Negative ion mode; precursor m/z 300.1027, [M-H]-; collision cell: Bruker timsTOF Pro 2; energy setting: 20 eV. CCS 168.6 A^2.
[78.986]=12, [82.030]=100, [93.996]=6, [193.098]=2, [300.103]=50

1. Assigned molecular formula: C12H19N3O4S
2. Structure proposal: Cc1cc(C(=O)N2CCCCC2CNS(C)(=O)=O)no1
